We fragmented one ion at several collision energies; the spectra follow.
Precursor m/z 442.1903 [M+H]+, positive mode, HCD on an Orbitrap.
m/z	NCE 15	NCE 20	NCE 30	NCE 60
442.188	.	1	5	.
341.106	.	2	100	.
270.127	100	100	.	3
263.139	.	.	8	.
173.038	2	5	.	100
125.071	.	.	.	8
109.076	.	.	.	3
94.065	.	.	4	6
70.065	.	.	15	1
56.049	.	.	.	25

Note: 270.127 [C12H20N3O2S+] is the top peak at low CE, replaced by 173.038 [C6H9N2O2S+] once the energy is high.
Identify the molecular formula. C22H27N5O3S. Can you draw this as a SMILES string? Cc1nn(C)c(C)c1S(=O)(=O)N1CCC(COc2cc(-c3ccccc3)ncn2)CC1.
